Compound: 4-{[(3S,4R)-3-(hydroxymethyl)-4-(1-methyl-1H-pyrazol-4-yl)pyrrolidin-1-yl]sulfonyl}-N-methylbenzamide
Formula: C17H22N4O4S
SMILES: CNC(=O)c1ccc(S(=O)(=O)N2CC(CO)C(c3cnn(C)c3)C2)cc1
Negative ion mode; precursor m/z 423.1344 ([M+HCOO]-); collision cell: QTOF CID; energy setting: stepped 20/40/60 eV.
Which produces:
377.129   100 (C17H21N4O4S-); 213.034   46 (C8H9N2O3S-); 149.072   11 (C8H9N2O-); 423.135   9; 92.051   8 (C6H6N-); 198.023   5 (C8H8NO3S-); 156.013   4 (C6H6NO2S-); 150.056   3; 134.060   2 (C8H8NO-)
